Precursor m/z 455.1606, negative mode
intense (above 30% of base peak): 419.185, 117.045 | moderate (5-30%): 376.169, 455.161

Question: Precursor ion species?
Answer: [M+Cl]-
Question: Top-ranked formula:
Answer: C22H24N6O3
Question: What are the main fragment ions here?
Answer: 419.185 C22H23N6O3-
Question: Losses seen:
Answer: ClH (hydrogen chloride) to 419.185
Question: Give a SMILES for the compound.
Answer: COc1ccc(C2C(C(=O)NCc3nnnn3-c3ccccc3)CCC(=O)N2C)cc1
Question: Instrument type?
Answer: Orbitrap ID-X
Question: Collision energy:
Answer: stepped or merged NCE 15/20/60
